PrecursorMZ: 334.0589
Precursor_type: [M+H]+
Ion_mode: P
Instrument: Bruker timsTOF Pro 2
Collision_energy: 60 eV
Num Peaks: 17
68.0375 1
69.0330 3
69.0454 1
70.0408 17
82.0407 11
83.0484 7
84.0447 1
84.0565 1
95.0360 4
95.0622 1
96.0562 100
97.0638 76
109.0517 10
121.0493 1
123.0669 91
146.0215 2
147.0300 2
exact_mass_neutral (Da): 333.0507. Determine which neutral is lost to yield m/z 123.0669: C6H4F3NO2S. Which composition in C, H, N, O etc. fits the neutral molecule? C11H10F3N5O2S. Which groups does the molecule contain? sulfonamide, pyridine, trifluoromethyl. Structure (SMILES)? O=S(=O)(c1ccc(C(F)(F)F)nc1)N1CCn2cnnc2C1.
